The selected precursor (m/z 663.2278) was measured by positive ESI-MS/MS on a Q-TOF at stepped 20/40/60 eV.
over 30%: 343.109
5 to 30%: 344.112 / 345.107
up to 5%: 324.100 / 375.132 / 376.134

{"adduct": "[2M+Na]+", "formula": "C16H20N2O3S", "precursor_ion": "C32H40N4NaO6S2+"}
